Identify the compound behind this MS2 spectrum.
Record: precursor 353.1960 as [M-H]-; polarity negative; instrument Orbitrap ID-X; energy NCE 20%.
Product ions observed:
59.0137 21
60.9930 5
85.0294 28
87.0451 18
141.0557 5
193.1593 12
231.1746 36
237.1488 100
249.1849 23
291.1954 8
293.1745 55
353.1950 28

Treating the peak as [M-H]- leaves a neutral of 353.1960 + 1.0073 = 354.2033 Da.
Formula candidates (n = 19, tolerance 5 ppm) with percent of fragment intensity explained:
C13H31N4O5P +0.2 ppm, 100%
C12H27FN6O5 +1.6 ppm, 98%
C19H30O6 -2.7 ppm, 100%
C12H30N6O4S -4.7 ppm, 85%
C15H26N6O4 +4.9 ppm, 79%
Fragment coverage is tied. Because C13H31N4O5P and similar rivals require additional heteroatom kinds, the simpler C19H30O6 is chosen (-2.7 ppm; RDBE 5).
Breaking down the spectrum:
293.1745 C17H25O4-, loss of acetic acid (C2H4O2)
249.1849 C16H25O2-, loss of C3H4O4
237.1488 C14H21O3-, loss of C5H8O3
231.1746 C16H23O-, loss of C3H6O5
87.0451 C4H7O2-, loss of C15H22O4
85.0294 C4H5O2-, loss of C15H24O4
59.0137 C2H3O2-, loss of C17H26O4; acetate or sugar cross-ring ion
Which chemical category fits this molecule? Carboxylic acids and derivatives / Dicarboxylic acids and derivatives
The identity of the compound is CC(=O)OC1C(O)C(C)(O)C(C=CC(=O)O)C2(C)CCCC(C)(C)C12, formula C19H30O6.
